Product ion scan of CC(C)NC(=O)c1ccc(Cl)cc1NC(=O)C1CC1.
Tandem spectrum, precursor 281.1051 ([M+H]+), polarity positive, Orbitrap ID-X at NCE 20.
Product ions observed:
idx,Ion m/z,norm. int.
1,60.0807,51
2,69.0333,9
3,222.0318,100
